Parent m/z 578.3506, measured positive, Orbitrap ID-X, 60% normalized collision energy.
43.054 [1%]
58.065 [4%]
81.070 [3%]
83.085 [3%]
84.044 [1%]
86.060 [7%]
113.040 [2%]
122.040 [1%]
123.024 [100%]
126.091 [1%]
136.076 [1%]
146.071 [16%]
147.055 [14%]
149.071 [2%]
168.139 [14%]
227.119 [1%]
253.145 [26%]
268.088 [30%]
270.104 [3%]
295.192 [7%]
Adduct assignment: [M+H]+. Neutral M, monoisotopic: 577.3428. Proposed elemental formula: C33H44FN5O3. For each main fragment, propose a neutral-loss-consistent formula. 268.088 C15H11FN3O+; 168.139 C10H18NO+; 123.024 C7H4FO+; 86.060 C4H8NO+; 58.065 C3H8N+. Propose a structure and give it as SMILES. CC(C)NC(=O)C1CCC(n2c(NC(=O)c3ccc(F)cc3)nc3ccc(CN4CCC(C(C)(C)O)CC4)cc32)CC1. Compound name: Belizatinib.
